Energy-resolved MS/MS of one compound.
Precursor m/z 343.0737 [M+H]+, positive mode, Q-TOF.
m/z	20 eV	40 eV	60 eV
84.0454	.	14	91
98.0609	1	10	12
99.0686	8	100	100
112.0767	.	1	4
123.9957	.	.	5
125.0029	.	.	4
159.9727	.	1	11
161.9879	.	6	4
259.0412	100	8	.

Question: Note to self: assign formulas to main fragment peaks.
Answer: 259.0412 C11H13Cl2N2O+, 159.9727 C6H4Cl2N+, 98.0609 C5H8NO+, 84.0454 C4H6NO+
Question: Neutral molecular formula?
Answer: C14H16Cl2N4O2
Question: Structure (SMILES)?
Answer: Cc1noc(C2C(C)OCCN2Cc2ncc(Cl)cc2Cl)n1
Question: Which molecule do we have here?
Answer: (2R,3S)-4-[(3,5-dichloropyridin-2-yl)methyl]-2-methyl-3-(3-methyl-1,2,4-oxadiazol-5-yl)morpholine
